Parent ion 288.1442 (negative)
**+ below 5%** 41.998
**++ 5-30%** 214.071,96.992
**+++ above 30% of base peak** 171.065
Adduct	[M-H]-
Formula	C13H23NO6
Precursor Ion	C13H22NO6-
Fragments	214.071 C9H12NO5-, 96.992 C4HO3-
Rdbe	3
Smiles	CC(C)(C)OC(=O)CC(NC(=O)OC(C)(C)C)C(=O)O
Name	BOC-D-ASP(OTBU)-OH
Instrument	Orbitrap ID-X
Collision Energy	NCE 15%
